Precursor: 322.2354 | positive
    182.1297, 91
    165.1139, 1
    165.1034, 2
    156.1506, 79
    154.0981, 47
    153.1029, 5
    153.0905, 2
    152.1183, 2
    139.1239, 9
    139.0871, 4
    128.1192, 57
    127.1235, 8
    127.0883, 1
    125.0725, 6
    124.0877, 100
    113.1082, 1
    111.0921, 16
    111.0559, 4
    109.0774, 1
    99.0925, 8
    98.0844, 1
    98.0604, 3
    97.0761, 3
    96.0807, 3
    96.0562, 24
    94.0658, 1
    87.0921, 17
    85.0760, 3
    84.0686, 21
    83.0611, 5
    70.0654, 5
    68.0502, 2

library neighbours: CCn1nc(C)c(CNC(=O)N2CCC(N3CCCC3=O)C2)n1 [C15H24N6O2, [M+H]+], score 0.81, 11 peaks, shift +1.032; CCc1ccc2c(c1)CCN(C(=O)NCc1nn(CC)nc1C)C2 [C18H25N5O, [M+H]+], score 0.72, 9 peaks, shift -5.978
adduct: [M+H]+
formula: C15H27N7O
precursor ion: C15H28N7O+
fragments: 182.1297 C9H16N3O+; 156.1506 C8H18N3+; 124.0877 C6H10N3+
name: N-[(2-ethyl-5-methyl-2H-1,2,3-triazol-4-yl)methyl]-3-(piperazin-1-yl)pyrrolidine-1-carboxamide
smiles: CCn1nc(C)c(CNC(=O)N2CCC(N3CCNCC3)C2)n1
instrument: Bruker timsTOF Pro 2
collision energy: 40 eV
ccs: 175.7
